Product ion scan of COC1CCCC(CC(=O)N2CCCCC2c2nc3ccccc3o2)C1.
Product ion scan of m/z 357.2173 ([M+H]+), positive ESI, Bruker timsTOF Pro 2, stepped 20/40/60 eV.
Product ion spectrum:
[67.054,86] <C5H7+>
[79.054,165] <C6H7+>
[81.070,601] <C6H9+>
[84.081,718] <C5H10N+>
[95.086,999] <C7H11+>
[105.070,56] <C8H9+>
[120.045,209] <C7H6NO+>
[123.081,349] <C8H11O+>
[155.107,581] <C9H15O2+>
[203.119,561] <C12H15N2O+>
[325.192,194] <C20H25N2O2+>
[357.218,299] <C21H29N2O3+>
Collision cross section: 189.5
